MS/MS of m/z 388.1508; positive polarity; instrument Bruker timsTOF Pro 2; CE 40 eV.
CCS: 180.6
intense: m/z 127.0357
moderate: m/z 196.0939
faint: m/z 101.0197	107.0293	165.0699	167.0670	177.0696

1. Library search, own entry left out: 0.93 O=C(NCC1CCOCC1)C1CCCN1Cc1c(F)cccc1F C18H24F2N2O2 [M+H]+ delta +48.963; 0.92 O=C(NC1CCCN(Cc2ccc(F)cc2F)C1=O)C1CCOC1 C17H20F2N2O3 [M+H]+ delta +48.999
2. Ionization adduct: [M+H]+
3. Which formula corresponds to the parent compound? C17H23F2N3O3S
4. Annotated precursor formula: C17H24F2N3O3S+
5. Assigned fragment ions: 196.0939 C11H12F2N+; 127.0357 C7H5F2+
6. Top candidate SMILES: CS(=O)(=O)N1CCN(C(=O)CN(Cc2ccc(F)cc2F)C2CC2)CC1
